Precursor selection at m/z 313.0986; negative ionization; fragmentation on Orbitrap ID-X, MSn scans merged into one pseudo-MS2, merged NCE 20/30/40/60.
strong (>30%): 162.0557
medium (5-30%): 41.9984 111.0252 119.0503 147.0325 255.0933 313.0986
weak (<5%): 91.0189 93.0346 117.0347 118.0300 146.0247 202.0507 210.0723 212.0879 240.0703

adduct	[M-H]-
neutral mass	314.1067
candidate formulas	C17H15FN2O3 (-2.5 ppm), C9H17ClF2N6O2 (-3.4 ppm), C10H20F2N4OS2 (+3.9 ppm); 28 CHNOPSFCl formulas within 5 ppm
formula	C17H15FN2O3
diagnostic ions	41.9984 = cyanate
rdbe	11
smiles	c1ccc(OCC(=O)Nc2ccc(F)cc2)c2c1C(=O)NCC2
